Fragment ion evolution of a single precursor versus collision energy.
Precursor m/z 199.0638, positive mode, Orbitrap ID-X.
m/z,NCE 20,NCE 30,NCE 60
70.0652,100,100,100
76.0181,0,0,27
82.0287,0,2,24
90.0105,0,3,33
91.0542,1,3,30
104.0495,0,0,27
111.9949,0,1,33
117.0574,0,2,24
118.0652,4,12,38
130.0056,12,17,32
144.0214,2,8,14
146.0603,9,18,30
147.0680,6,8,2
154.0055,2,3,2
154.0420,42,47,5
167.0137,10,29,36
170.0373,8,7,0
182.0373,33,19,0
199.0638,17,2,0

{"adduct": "[M+H]+", "fragments": "182.0373 C9H9ClNO+; 167.0137 C8H6ClNO+; 154.0420 C8H9ClN+; 146.0603 C9H8NO+; 144.0214 C6H7ClNO+; 130.0056 C5H5ClNO+; 118.0652 C8H8N+; 117.0574 C8H7N+", "formula": "C9H11ClN2O", "smiles": "Clc1ccc(OCC2CCN2)cn1", "name": "Tebanicline"}
